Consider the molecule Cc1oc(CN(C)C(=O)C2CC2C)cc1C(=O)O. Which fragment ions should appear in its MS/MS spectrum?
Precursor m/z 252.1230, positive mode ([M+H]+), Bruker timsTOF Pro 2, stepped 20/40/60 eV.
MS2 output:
139.040 100
121.029 55
83.050 35
79.018 9
93.034 7
126.092 6
114.092 4
